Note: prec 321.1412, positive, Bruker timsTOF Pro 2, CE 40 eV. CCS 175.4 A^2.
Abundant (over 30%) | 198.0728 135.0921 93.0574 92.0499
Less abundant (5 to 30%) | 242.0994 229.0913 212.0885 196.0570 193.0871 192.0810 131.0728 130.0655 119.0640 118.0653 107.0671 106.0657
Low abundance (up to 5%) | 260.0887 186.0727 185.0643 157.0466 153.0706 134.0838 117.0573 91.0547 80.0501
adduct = [M+H]+
formula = C17H18F2N2O2
smiles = FC(F)Oc1cccc(C2CN(Cc3ccccn3)CCO2)c1
